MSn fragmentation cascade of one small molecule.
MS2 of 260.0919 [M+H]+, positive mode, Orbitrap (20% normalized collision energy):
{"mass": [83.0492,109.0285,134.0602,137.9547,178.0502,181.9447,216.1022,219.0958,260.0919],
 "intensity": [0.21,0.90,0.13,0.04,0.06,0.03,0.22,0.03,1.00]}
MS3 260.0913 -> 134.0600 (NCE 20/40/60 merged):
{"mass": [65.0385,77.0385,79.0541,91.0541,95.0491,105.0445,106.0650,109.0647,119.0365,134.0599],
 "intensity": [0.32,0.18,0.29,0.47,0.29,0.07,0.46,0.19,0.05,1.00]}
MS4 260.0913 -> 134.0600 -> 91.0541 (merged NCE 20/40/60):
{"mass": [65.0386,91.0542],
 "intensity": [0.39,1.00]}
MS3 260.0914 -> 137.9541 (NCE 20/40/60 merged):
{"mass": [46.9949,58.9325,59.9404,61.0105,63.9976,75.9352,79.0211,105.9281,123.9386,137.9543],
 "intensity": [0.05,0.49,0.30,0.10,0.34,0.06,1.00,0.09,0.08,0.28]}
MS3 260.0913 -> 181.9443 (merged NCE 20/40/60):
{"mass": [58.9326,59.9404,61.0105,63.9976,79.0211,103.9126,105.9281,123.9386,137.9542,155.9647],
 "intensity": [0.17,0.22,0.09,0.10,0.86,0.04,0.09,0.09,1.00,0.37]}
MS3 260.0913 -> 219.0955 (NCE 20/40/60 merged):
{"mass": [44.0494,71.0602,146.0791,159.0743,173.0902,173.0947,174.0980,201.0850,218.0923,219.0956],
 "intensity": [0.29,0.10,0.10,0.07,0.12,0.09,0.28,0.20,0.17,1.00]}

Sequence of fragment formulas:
C14H14NO4+ -(C6H6O3)-> C8H8NO+ -(CHNO)-> C7H7+
1. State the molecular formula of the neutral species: C14H13NO4
2. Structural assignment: Cc1cc(NC(=O)c2ccoc2C)ccc1C(=O)O
